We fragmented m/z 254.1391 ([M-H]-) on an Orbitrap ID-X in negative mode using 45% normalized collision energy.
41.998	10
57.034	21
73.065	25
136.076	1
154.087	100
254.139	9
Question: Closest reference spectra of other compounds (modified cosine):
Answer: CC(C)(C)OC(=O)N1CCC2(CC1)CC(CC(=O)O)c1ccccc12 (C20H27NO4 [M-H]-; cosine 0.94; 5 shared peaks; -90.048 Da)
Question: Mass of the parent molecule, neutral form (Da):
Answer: 255.1471
Question: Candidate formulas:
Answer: C11H23F2NOS (-1.8 ppm), C14H22FNS (+2.7 ppm), C13H21NO4 (-2.7 ppm); 5 CHNOPSFCl formulas within 5 ppm
Question: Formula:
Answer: C13H21NO4
Question: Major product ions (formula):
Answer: 154.087 C8H12NO2-; 73.065 C4H9O-; 57.034 C3H5O-
Question: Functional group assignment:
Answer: carboxylic acid, carbamate, pyrrolidine
Question: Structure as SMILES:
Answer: CC(C)(C)OC(=O)N1CC2CCCC2(C(=O)O)C1
